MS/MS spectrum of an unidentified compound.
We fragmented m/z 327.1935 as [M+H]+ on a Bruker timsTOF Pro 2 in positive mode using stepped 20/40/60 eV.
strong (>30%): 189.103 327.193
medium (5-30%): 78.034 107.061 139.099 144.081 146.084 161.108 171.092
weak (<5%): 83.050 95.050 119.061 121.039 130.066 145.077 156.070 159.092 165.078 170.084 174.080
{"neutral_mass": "326.1855", "precursor_ion": "C17H23N6O+", "fragments": "189.103 C11H13N2O+; 171.092 C11H11N2+; 161.108 C10H13N2+; 146.084 C9H10N2+; 144.081 C10H10N+; 139.099 C6H11N4+; 107.061 C6H7N2+; 78.034 C5H4N+", "formula": "C17H22N6O", "rdbe": "10", "groups": "amide; aniline nitrogen; pyridine; pyrrolidine", "name": "(3S,4S)-N-(4-cyclopropyl-5-methyl-4H-1,2,4-triazol-3-yl)-4-methyl-1-(pyridin-2-yl)pyrrolidine-3-carboxamide", "smiles": "N(C(=O)C1CN(c2ccccn2)CC1C)c1nnc(C)n1C1CC1"}
